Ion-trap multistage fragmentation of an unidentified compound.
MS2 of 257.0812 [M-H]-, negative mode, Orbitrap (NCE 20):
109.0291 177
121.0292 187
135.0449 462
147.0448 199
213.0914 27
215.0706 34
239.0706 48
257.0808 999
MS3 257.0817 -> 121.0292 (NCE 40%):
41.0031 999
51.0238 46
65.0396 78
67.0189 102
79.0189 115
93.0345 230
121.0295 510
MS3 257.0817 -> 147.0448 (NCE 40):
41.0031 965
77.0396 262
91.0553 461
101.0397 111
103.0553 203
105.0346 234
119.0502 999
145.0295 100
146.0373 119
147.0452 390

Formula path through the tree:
C15H13O4- -(C8H8O2)-> C7H5O2-
C15H13O4- -(C6H6O2)-> C9H7O2-
FORMULA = C15H14O4
CLASS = Isoflavonoids / Isoflavans
NAME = Demethylvestitol, (R)-
SMILES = Oc1ccc(C2COc3cc(O)ccc3C2)c(O)c1
